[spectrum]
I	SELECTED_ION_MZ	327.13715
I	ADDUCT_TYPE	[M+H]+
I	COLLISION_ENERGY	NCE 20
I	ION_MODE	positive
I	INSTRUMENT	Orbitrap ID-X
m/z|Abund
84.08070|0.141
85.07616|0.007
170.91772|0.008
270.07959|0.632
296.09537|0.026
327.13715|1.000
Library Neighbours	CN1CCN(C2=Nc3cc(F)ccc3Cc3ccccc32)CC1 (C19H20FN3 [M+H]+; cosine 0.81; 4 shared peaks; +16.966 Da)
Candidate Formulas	C18H19ClN4 (+0.2 ppm), C14H24ClFO5 (+0.7 ppm), C13H16F2N6O2 (-1.2 ppm); 26 CHNOPSFCl formulas within 5 ppm
Formula	C18H19ClN4
Class	Dibenzodiazepines
Smiles	c12ccccc1Nc1ccc(Cl)cc1N=C2N1CCN(C)CC1
Name	clozapine
